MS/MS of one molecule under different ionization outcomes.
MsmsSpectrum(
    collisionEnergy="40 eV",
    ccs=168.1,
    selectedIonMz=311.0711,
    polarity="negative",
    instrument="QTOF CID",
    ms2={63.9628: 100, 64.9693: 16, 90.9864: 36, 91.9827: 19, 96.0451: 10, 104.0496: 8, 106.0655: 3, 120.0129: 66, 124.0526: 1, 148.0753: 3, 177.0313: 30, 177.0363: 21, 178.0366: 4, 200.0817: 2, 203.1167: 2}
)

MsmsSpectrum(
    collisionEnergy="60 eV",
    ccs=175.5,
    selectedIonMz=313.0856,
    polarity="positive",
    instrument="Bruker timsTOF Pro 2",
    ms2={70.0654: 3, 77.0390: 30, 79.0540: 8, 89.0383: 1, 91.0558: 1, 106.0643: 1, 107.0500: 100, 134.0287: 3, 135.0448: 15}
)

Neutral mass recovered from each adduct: 312.0784 from 311.0711 as [M-H]-; 312.0783 from 313.0856 as [M+H]+.
{"formula": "C13H16N2O5S", "fragments": "from the [M-H]- precursor, 120.0129 C3H6NO2S-; 96.0451 C5H6NO-; 91.9827 CH2NO2S-; 90.9864 C2H3O2S-; 63.9628 O2S-", "smiles": "O=C(CN1CCCS1(=O)=O)NCc1ccc(C(=O)O)cc1"}
